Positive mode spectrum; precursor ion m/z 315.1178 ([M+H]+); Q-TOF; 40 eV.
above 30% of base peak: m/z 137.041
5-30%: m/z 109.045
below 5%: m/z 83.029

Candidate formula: C14H19FN2O3S
Molecular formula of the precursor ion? C14H20FN2O3S+
Which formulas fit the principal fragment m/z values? 137.041 C8H6FO+; 109.045 C7H6F+
Can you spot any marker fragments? 109.045 = fluorobenzyl
Which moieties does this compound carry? amide; sulfonamide; benzene ring; piperazine; aryl fluoride
2D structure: Cc1ccc(C(=O)N2CCN(S(C)(=O)=O)C(C)C2)c(F)c1
